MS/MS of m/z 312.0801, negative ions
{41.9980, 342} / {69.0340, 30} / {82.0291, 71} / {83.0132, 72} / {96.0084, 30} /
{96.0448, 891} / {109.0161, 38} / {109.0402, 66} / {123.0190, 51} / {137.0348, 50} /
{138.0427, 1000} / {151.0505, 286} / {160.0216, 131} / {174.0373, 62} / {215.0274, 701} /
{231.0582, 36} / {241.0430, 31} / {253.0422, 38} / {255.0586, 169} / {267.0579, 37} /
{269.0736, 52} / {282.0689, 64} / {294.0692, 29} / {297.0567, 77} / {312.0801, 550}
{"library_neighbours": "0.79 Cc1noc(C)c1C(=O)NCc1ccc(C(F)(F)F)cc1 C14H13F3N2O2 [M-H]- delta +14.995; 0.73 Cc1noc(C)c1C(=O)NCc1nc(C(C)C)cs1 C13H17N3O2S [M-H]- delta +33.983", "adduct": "[M-H]-", "neutral_mass": "313.0885", "formula": "C16H15N3O2S", "fragments": "297.0567 C15H11N3O2S-, 215.0274 C11H7N2OS-, 160.0216 C9H6NS-, 151.0505 C7H7N2O2-, 138.0427 C6H6N2O2-, 96.0448 C5H6NO-, 82.0291 C4H4NO-, 41.9980 CNO-", "smiles": "Cc1noc(C)c1C(=O)NCc1ccnc(-c2cccs2)c1", "instrument": "Orbitrap ID-X", "collision_energy": "NCE 30%"}
